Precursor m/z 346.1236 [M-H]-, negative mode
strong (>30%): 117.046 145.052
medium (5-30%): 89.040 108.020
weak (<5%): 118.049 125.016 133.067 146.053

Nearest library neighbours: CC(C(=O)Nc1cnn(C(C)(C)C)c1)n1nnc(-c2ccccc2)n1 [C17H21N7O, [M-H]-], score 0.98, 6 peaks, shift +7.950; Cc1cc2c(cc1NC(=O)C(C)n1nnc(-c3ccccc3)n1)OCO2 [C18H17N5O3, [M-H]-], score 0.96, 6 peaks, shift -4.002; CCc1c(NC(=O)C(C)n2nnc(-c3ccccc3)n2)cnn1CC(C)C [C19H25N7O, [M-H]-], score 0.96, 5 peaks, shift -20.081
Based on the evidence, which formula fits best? C15H15F2N7O
Please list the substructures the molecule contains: amide; benzene ring; pyrazole
Write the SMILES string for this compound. CC(C(=O)Nc1cnn(CC(F)F)c1)n1nnc(-c2ccccc2)n1
Which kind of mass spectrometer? Bruker timsTOF Pro 2
Which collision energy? 40 eV
Collision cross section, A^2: 187.1
